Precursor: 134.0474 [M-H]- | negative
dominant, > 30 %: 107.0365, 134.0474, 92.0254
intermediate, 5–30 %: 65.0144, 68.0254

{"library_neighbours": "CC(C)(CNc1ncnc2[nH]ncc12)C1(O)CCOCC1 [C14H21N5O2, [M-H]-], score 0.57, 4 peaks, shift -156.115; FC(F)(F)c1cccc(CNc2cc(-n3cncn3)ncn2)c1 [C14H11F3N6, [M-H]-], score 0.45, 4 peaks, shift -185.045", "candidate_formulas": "C5H5N5 (+1.3 ppm)", "formula": "C5H5N5", "precursor_ion": "C5H4N5-", "np_class": "Alkaloids / Pseudoalkaloids", "groups": "imidazole, pyrimidine", "smiles": "Nc1ncnc2nc[nH]c12", "name": "adenine", "reported_from": "Homo sapiens, Escherichia coli, among others", "instrument": "Orbitrap ID-X", "collision_energy": "NCE 45%"}
